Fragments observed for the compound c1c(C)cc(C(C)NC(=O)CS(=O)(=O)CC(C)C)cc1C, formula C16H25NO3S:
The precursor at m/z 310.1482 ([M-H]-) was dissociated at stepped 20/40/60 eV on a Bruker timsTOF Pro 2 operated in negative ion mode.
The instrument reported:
78.9860:100[CH3O2S-] 135.0489:77[C5H11O2S-] 310.1491:73[C16H24NO3S-] 63.9621:25[O2S-] 190.1237:3[C12H16NO-]
